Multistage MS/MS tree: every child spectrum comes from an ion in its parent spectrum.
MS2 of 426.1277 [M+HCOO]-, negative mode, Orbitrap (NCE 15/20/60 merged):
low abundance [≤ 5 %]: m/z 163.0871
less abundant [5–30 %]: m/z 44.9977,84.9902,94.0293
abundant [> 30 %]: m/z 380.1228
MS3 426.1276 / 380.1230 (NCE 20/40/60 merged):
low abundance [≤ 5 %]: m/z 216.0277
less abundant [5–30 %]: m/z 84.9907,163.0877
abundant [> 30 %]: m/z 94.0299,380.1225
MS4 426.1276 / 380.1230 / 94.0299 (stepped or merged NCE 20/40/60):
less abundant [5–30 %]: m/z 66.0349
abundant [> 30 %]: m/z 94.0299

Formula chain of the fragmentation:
C19H19F3N3O5-, minus CH2O2 gives C18H17F3N3O3-
What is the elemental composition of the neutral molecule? C18H18F3N3O3. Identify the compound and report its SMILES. c1cc(OC(F)(F)F)ccc1CNC(=O)c1cncc(N2CCOCC2)c1.
